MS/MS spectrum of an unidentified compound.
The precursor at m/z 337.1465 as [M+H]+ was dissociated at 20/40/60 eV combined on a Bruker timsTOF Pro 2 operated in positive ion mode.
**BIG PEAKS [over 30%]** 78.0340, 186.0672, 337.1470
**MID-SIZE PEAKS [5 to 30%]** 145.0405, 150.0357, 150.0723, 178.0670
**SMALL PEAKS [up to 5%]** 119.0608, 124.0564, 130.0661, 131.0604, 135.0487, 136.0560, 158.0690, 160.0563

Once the [M+H]+ adduct is accounted for, M = 337.1465 - 1.0073 = 336.1392 Da.
Formula: C19H17FN4O, +1.7 ppm, RDBE 13 (one of 59 candidates at 10 ppm).
Fragment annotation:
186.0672 C10H8N3O+, loss of C9H10FN
178.0670 C10H9FNO+, loss of C9H9N3
150.0723 C9H9FN+, loss of C10H9N3O
150.0357 C8H5FNO+, loss of C11H13N3
145.0405 C8H5N2O+, loss of C11H13FN2
136.0560 C8H7FN+, loss of C11H11N3O
78.0340 C5H4N+, loss of C14H14FN3O
Fragment-to-structure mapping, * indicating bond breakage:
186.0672 *C(=O)c1cnn(-c2ccccn2)c1C
178.0670 *C(=O)N1CCCc2cccc(F)c21
150.0723 *N1CCCc2cccc(F)c21
78.0340 *c1ccccn1
Everything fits 8-fluoro-1-[5-methyl-1-(pyridin-2-yl)-1H-pyrazole-4-carbonyl]-1,2,3,4-tetrahydroquinoline, C19H17FN4O, SMILES Cc1c(C(=O)N2CCCc3cccc(F)c32)cnn1-c1ccccn1.
